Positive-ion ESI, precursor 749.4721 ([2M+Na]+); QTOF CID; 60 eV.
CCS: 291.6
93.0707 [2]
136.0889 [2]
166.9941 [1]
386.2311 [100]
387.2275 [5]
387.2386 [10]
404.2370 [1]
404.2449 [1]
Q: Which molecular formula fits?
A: C21H33NO4
Q: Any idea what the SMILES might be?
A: COC(=O)C12CCC(C(=O)N3CC(C)(C)OC4(CCCC4)C3)(CC1)CC2
